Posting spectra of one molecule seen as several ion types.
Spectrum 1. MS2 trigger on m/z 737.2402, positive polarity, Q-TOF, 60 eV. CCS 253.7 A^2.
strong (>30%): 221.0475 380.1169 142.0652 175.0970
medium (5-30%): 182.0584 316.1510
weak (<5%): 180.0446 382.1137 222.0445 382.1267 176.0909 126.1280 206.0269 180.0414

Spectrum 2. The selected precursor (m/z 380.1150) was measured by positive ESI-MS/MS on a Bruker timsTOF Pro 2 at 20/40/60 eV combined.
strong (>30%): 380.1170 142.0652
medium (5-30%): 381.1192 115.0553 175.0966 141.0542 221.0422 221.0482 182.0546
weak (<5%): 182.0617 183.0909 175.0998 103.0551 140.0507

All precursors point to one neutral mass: 357.1255 from 737.2402 as [2M+Na]+, 357.1258 from 380.1150 as [M+Na]+.
FORMULA	C17H19N5O2S
FRAGMENTS	from the [2M+Na]+ precursor, 221.0475 C7H10N4NaOS+, 206.0269 C10H8NO2S+, 142.0652 C10H8N+
SMILES	Cc1nc2n(n1)CCCC2NS(=O)(=O)Cc1cccc2cccnc12
